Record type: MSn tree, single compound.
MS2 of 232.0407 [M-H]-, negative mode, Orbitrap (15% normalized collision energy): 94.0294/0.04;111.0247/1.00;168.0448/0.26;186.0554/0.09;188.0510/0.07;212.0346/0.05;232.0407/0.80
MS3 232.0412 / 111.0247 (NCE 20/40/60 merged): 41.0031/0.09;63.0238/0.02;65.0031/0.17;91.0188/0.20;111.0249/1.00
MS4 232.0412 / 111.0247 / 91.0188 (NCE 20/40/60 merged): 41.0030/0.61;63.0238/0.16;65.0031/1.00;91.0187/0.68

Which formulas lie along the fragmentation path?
C12H7FNO3-, minus C6H3NO2 gives C6H4FO-, minus FH gives C6H3O-
formula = C12H8FNO3
smiles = O=C(O)c1ccnc(Oc2ccccc2F)c1
